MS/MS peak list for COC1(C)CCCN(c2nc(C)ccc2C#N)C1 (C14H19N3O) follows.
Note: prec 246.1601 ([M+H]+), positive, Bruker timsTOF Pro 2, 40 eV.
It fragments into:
92.0503 0.09
117.0458 0.34
119.0610 0.19
134.0722 0.11
144.0584 0.09
145.0770 0.09
146.0721 0.82
158.0756 0.08
159.0911 0.15
169.0770 0.08
171.0822 0.19
172.0897 0.09
182.0847 0.20
184.0884 0.10
186.1034 1.00
187.1237 0.10
197.1068 0.20
198.1051 0.18
199.1116 0.12
214.1349 0.13
CCS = 155.6
